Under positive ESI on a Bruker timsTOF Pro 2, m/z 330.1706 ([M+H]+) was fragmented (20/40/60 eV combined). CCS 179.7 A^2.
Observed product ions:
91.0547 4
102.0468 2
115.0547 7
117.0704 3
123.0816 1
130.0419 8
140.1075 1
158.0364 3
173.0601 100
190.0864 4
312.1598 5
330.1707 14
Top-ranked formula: C19H23NO4. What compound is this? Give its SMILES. c12cc(CC)ccc1occ2C(=O)NC1CC(O)C12CCOCC2. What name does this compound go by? 5-ethyl-N-[(1R,3R)-3-hydroxy-7-oxaspiro[3.5]nonan-1-yl]-1-benzofuran-3-carboxamide.
